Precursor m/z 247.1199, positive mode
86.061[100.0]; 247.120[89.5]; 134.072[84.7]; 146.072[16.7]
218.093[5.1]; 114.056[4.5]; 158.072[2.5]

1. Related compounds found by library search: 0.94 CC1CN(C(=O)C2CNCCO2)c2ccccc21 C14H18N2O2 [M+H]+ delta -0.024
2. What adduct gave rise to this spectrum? [M+H]+
3. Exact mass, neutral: 246.1117
4. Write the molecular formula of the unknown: C12H14N4O2
5. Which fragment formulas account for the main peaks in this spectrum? 218.093 C11H12N3O2+; 146.072 C8H8N3+; 134.072 C7H8N3+; 114.056 C5H8NO2+; 86.061 C4H8NO+
6. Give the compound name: N-(1H-indazol-5-yl)morpholine-2-carboxamide
7. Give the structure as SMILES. O=C(Nc1ccc2[nH]ncc2c1)C1CNCCO1
8. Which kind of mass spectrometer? Bruker timsTOF Pro 2
9. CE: 20 eV
